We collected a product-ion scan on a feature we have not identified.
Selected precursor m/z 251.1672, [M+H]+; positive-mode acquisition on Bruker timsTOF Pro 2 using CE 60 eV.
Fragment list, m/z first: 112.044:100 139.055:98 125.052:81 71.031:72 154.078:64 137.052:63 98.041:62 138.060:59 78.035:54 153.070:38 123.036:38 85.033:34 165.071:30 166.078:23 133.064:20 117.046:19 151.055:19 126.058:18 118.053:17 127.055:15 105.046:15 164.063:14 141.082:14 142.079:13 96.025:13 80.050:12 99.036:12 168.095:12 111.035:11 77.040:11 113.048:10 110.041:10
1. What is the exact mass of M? 250.1594
2. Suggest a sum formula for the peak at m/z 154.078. C7H9FN3+
3. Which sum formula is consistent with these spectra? C13H19FN4
4. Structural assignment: CCc1ncnc(N2CC(NC3CCC3)C2)c1F
